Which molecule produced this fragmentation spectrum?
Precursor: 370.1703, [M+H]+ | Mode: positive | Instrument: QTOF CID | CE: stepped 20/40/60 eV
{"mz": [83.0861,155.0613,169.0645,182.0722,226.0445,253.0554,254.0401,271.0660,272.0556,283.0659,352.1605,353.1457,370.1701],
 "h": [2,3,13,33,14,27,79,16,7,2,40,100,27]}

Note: [M+H]+ assumed; M = 370.1703 - 1.0073 = 369.1630 Da.
64 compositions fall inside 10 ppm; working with C19H23N5OS (+1.9 ppm; RDBE 11).
Which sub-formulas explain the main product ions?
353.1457 C19H21N4OS+, loss of ammonia (H3N)
352.1605 C19H22N5S+, loss of water (H2O)
271.0660 C13H11N4OS+, loss of C6H13N
254.0401 C13H8N3OS+, loss of C6H16N2
253.0554 C13H9N4S+, loss of C6H15NO
226.0445 C12H8N3S+, loss of C7H16N2O
Pieces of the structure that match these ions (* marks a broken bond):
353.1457 *CC(CC(C)C)NC(=O)c1csc(-c2cnn(-c3ccccc3)c2)n1
271.0660 *NC(=O)c1csc(-c2cnn(-c3ccccc3)c2)n1
254.0401 *C(=O)c1csc(-c2cnn(-c3ccccc3)c2)n1
226.0445 *c1csc(-c2cnn(-c3ccccc3)c2)n1
Name: N-(1-amino-4-methylpentan-2-yl)-2-(1-phenyl-1H-pyrazol-4-yl)-1,3-thiazole-4-carboxamide; Formula: C19H23N5OS; SMILES: CC(C)CC(CN)NC(=O)c1csc(-c2cnn(-c3ccccc3)c2)n1
